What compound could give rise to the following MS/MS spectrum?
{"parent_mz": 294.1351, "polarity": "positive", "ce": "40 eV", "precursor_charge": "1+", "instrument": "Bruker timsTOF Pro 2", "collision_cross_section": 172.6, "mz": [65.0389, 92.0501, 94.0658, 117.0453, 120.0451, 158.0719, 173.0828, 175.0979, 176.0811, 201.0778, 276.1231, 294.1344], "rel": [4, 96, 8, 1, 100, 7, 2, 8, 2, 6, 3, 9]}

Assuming [M+H]+, what neutral mass results? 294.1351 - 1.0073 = 293.1278 Da.
Accurate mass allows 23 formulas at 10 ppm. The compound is C16H15N5O (+0.6 ppm, 12 rings plus double bonds).
Explaining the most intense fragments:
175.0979 C9H11N4+, loss of C7H5NO
158.0719 C9H8N3+, loss of C7H8N2O
120.0451 C7H6NO+, loss of C9H10N4
94.0658 C6H8N+, loss of C10H8N4O
92.0501 C6H6N+, loss of C10H10N4O
We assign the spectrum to 6-methyl-N-[3-(1-methyl-1H-1,2,4-triazol-3-yl)phenyl]pyridine-3-carboxamide, formula C16H15N5O, SMILES Cc1ccc(C(=O)Nc2cccc(-c3ncn(C)n3)c2)cn1.
